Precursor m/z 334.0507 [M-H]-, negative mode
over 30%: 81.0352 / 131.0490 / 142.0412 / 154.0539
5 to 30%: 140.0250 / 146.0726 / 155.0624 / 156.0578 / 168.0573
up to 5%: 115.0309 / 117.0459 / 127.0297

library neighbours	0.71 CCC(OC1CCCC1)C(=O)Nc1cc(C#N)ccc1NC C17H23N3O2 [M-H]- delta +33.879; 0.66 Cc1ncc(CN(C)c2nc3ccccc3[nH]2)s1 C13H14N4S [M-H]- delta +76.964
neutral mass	335.0576
formula	C14H13N3O5S
precursor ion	C14H12N3O5S-
fragments	146.0726 C8H8N3-; 127.0297 C8H3N2-; 117.0459 C7H5N2-; 81.0352 C5H5O-
rdbe	10
smiles	CNc1ccc(C#N)cc1NS(=O)(=O)c1cc(C(=O)O)oc1C
instrument	Bruker timsTOF Pro 2
collision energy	60 eV
ccs	173.4
